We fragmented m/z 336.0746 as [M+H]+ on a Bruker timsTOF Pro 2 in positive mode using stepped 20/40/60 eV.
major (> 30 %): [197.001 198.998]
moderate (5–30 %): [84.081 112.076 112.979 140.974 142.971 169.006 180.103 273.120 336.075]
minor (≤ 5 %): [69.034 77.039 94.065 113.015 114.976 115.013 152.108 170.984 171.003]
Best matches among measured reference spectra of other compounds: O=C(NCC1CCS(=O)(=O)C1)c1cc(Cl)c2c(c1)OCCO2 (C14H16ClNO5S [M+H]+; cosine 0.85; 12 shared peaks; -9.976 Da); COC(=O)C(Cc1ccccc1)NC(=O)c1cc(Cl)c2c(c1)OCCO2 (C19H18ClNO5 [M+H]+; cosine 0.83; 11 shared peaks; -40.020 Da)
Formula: C15H14ClN3O4
What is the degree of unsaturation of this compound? 10
Give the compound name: 3-[1-(8-chloro-2,3-dihydro-1,4-benzodioxine-6-carbonyl)pyrrolidin-2-yl]-1,2,4-oxadiazole
Structure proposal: n1ocnc1C1CCCN1C(=O)c1cc(Cl)c2c(c1)OCCO2
